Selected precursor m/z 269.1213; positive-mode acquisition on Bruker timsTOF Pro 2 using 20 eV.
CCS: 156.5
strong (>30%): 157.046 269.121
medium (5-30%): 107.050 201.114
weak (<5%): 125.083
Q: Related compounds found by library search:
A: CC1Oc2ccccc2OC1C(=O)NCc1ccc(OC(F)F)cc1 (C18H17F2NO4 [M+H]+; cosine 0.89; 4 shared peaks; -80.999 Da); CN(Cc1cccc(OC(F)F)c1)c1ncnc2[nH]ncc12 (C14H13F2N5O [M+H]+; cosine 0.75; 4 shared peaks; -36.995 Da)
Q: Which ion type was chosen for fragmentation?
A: [M+H]+
Q: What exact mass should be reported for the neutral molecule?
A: 268.1136
Q: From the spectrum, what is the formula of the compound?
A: C12H14F2N4O
Q: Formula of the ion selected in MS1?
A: C12H15F2N4O+
Q: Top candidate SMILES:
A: Cc1nc(NCc2ccc(OC(F)F)cc2)n(C)n1
